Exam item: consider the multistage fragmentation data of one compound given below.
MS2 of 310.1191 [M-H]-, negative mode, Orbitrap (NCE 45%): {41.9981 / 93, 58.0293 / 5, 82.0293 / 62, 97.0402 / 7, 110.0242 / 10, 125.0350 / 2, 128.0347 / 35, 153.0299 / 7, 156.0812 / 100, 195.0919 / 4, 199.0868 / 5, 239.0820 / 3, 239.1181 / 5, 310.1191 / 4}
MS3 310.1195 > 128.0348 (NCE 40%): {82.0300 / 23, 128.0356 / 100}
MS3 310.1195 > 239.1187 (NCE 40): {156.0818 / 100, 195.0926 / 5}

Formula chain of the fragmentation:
C17H16N3O3- -(C2HNO2)-> C15H15N2O-
Q: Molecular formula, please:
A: C17H17N3O3
Q: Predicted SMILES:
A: c1c(C)nc2ccc(C)cc2c1C(=O)NC1CCC(=O)NC1=O
